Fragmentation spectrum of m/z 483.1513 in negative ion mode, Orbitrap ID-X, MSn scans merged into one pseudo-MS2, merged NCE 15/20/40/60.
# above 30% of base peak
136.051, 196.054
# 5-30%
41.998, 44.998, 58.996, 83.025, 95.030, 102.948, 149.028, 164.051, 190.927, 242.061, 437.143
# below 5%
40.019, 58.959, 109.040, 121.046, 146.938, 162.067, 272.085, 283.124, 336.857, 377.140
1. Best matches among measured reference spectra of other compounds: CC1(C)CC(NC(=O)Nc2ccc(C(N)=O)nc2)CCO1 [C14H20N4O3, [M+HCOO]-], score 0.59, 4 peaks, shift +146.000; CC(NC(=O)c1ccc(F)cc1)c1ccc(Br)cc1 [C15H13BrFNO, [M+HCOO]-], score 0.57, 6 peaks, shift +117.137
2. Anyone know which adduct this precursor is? [M+HCOO]-
3. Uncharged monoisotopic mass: 438.1526
4. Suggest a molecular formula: C23H23FN4O2S
5. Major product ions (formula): 437.143 C23H22FN4O2S-, 196.054 C8H10N3OS-, 136.051 C6H6N3O-, 95.030 C6H4F-, 41.998 CNO-
6. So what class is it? Benzoic acids and derivatives
7. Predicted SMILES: S1CCN(c2nccnc2Oc2ccc(C(=O)NC(C)c3ccc(F)cc3)cc2)CC1
